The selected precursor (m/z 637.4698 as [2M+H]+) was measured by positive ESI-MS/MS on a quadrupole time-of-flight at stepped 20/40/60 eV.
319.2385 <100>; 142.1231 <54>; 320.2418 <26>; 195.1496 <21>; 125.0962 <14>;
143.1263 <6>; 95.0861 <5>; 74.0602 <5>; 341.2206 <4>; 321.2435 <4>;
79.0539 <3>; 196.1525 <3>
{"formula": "C19H30N2O2", "smiles": "O=C(NC1CCOC2(CCC2)C1)NC1CC2CC1C1CCCC21"}
